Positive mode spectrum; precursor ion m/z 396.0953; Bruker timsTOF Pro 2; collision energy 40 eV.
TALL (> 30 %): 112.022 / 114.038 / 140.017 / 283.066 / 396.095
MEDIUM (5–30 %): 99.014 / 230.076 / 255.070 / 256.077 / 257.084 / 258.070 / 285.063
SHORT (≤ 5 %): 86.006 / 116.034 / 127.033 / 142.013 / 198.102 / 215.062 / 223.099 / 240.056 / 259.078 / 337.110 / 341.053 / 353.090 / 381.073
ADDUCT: [M+H]+
FRAGMENTS: 283.066 C14H11N4OS+, 140.017 C6H6NOS+, 114.038 C5H8NS+
FORMULA: C19H17N5OS2
RDBE: 14
GROUPS: amide, benzene ring, imidazole, thiazole
SMILES: CCc1ncc(C(=O)Nc2nc(-c3ccccc3)c(-c3nccn3C)s2)s1
